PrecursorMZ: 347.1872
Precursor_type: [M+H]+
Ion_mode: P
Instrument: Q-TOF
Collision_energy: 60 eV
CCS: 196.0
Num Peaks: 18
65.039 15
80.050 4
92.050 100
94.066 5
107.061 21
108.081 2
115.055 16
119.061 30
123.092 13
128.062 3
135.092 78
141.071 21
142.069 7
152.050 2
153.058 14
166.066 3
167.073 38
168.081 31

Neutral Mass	346.1794
Precursor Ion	C21H23N4O+
Fragments	168.081 C12H10N+, 167.073 C12H9N+, 135.092 C8H11N2+, 119.061 C7H7N2+, 92.050 C6H6N+
Formula	C21H22N4O
Rdbe	13
Groups	amide, benzene ring, pyridine
Smiles	Cc1ccc(-c2cncc(C(=O)NCc3ncccc3N(C)C)c2)cc1
Name	N-{[3-(dimethylamino)pyridin-2-yl]methyl}-5-(4-methylphenyl)pyridine-3-carboxamide
